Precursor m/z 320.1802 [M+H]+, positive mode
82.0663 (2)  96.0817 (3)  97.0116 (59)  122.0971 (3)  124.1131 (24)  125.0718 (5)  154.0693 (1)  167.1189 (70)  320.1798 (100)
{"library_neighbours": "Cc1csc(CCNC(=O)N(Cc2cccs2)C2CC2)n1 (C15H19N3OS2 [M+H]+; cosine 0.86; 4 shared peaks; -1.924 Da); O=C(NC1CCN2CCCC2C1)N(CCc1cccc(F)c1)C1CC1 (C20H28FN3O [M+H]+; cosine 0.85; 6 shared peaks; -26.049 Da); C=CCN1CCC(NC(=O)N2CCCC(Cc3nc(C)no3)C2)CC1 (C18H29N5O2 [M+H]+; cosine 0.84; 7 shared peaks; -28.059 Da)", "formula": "C17H25N3OS", "fragments": "167.1189 C9H15N2O+; 124.1131 C8H14N+; 97.0116 C5H5S+", "smiles": "C=CCN1CCC(NC(=O)N(Cc2cccs2)C2CC2)CC1", "instrument": "Bruker timsTOF Pro 2", "collision_energy": "stepped 20/40/60 eV", "ccs": "174.0"}
